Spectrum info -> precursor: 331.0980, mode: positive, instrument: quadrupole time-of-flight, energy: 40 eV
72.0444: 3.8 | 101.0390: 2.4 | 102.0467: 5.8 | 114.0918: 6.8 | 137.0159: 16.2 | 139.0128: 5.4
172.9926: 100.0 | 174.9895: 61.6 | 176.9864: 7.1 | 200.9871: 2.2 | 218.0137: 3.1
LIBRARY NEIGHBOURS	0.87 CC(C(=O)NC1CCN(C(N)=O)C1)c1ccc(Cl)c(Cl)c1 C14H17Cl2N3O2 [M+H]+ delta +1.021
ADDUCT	[M+H]+
CANDIDATE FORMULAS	C15H20Cl2N2O2 (+1.6 ppm), C14H20ClN2O3P (+2.2 ppm), C12H24FO3PS2 (+5.7 ppm), C8H17Cl2FN8O (+6.3 ppm), C13H18N2O6S (+6.6 ppm); 87 CHNOPSFCl formulas within 10 ppm
FORMULA	C15H20Cl2N2O2
GROUPS	amide, benzene ring, aryl chloride
SMILES	CC(C)NC(=O)CCNC(=O)C(C)c1c(Cl)cccc1Cl
